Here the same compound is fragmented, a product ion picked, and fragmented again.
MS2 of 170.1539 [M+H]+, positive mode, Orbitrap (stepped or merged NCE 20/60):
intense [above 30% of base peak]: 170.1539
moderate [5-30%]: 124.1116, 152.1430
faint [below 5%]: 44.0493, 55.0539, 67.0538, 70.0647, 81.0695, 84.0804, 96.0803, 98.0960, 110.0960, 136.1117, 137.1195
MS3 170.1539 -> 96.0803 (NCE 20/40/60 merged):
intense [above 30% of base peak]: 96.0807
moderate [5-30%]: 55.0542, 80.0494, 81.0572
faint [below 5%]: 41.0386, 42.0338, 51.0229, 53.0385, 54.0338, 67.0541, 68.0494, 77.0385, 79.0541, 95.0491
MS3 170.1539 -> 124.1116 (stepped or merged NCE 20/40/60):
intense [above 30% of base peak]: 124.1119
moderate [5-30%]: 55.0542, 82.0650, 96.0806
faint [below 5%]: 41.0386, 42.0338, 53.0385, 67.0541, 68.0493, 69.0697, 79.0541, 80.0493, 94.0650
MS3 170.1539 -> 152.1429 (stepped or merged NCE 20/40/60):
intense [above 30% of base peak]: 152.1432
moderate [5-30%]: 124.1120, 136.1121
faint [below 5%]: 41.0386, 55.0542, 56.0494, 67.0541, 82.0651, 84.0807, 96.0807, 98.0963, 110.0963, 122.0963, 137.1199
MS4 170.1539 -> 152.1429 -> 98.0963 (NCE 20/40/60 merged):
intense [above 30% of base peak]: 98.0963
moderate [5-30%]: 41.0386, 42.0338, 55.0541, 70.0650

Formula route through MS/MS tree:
C10H20NO+ -(C4H10O)-> C6H10N+
C10H20NO+ -(C2H6O)-> C8H14N+
C10H20NO+ -(H2O)-> C10H18N+ -(C4H6)-> C6H12N+
- Top-ranked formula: C10H19NO
- Which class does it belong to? Lupin alkaloids
- What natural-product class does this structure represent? Alkaloids / Lysine alkaloids
- Any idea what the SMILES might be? OCC1CCCN2CCCCC12
- Putative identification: Lupinine
- source_family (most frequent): Fabaceae
